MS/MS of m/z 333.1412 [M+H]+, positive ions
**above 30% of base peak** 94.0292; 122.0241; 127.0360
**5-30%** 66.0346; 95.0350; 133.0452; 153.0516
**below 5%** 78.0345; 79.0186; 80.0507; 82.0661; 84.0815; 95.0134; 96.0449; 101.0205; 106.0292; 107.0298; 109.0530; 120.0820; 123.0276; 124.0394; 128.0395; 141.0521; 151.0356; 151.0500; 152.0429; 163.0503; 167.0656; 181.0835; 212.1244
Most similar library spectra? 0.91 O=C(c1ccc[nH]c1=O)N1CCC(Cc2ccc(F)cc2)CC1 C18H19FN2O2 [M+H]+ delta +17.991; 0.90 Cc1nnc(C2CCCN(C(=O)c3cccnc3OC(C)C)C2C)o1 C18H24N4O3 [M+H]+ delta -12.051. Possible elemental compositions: C18H18F2N2O2 (+0.9 ppm), C12H20N4O7 (+2.2 ppm), C21H17FN2O (+4.3 ppm), C10H17FN8O4 (-5.3 ppm), C16H20N4O2S (+9.7 ppm); 62 CHNOPSFCl formulas within 10 ppm. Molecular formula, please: C18H18F2N2O2. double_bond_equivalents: 10. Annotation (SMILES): c1(F)c(F)cccc1CC1CCN(C(=O)c2ccc(O)nc2)CC1. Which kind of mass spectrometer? Bruker timsTOF Pro 2. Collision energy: 60 eV. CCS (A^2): 181.3.
